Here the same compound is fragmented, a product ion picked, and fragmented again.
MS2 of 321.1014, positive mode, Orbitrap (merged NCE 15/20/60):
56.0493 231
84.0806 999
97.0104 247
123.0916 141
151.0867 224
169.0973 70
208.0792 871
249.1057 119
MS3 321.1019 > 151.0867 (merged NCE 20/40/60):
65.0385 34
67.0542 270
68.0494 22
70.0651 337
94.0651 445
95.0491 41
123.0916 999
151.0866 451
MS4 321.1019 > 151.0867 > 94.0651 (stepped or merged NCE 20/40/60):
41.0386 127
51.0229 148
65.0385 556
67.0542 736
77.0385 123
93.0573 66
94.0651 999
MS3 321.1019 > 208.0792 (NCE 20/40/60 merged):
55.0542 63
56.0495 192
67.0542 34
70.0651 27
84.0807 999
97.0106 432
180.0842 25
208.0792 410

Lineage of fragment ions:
C14H17N4O3S+ -(C3H3N3O2)-> C11H14NOS+
ADDUCT: [M+H]+
FORMULA: C14H16N4O3S
SMILES: s1ccc(CC(=O)N2CCCC(n3cc(C(=O)O)nn3)C2)c1
